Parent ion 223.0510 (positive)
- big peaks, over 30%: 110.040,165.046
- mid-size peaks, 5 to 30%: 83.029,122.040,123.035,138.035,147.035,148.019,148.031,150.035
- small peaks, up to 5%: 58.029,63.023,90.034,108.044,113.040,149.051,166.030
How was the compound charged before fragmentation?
[M+H]+
Formulas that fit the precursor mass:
C7H12Cl2N4 (-0.8 ppm), C10H7FN2O3 (-1.6 ppm), C5H8ClFN6O (+2.3 ppm), C11H11O3P (-3.9 ppm), C12H11ClO2 (-4.7 ppm); 10 CHNOPSFCl formulas within 5 ppm
Give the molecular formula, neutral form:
C10H7FN2O3
Molecular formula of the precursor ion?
C10H8FN2O3+
Fragment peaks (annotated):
165.046 C8H6FN2O+; 149.051 C8H6FN2+; 148.019 C8H3FNO+; 147.035 C8H4FN2+
Suggested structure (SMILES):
O=C(O)Cn1cnc2ccc(F)cc2c1=O
Common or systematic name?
2-(6-fluoro-4-oxo-3,4-dihydroquinazolin-3-yl)acetic acid
MS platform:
Orbitrap ID-X
Collision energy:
60% (normalized)
